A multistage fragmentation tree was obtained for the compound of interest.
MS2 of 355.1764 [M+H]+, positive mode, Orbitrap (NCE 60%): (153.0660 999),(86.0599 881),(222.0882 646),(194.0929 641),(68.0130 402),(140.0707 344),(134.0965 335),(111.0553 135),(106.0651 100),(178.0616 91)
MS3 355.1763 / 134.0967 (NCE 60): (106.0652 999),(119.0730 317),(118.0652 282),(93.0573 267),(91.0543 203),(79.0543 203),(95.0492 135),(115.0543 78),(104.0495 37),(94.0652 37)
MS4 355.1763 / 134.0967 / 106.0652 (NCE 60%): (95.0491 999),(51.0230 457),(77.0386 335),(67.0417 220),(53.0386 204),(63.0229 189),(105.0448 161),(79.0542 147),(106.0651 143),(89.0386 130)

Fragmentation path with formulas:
C19H23N4O3+, minus C10H11N3O3 gives C9H12N+, minus C2H4 gives C7H8N+
Write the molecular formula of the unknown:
C19H22N4O3
Molecule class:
Organoheterocyclic compounds / Indoles and derivatives
Canonical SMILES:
CC1Cc2ccccc2N1C(=O)Cc1nc(=O)cc(N2CCOCC2)[nH]1
